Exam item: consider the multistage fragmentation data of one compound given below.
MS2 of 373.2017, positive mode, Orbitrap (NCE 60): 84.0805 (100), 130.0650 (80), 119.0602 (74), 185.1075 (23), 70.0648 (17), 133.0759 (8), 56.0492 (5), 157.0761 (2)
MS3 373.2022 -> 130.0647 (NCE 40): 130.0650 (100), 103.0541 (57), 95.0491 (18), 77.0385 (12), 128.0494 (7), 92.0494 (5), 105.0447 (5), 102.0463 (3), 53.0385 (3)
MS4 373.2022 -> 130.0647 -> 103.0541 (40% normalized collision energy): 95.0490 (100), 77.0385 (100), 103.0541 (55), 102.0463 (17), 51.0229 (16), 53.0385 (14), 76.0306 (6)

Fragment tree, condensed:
C23H25N4O+ -(C14H17N3O)-> C9H8N+ -(CHN)-> C8H7+
{"adduct": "[M+H]+", "formula": "C23H24N4O", "smiles": "O=C(CCn1ccc2ccccc21)N1CCCCC1c1nc2ccccc2[nH]1"}
